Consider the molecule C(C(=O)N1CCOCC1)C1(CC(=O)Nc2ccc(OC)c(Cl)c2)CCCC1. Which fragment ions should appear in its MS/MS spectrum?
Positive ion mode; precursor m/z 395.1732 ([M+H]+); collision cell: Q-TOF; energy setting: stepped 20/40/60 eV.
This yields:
strong (>30%): 238.144 [C13H20NO3+]
medium (5-30%): 210.150 [C12H20NO2+] 308.106 [C16H19ClNO3+] 114.056 [C5H8NO2+] 156.022 [C7H7ClNO+] 109.066 [C7H9O+] 88.076 [C4H10NO+]
weak (<5%): 280.111 [C15H19ClNO2+] 395.175 [C20H28ClN2O4+] 196.134 [C11H18NO2+] 81.071 [C6H9+] 95.086 [C7H11+]
Ion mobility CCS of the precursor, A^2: 200.2
